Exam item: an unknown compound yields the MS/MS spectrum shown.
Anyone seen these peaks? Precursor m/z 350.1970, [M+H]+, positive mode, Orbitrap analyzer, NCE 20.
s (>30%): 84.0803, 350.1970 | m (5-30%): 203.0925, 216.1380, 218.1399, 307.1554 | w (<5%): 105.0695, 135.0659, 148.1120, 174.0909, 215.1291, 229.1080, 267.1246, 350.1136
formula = C20H23N5O
groups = amide; benzene ring; pyridine; piperidine
smiles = CC(C(=O)N1CCC(Nc2cccn3ncnc23)CC1)c1ccccc1
name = 2-PHENYL-1-[4-({[1,2,4]TRIAZOLO[1,5-A]PYRIDIN-8-YL}AMINO)PIPERIDIN-1-YL]PROPAN-1-ONE
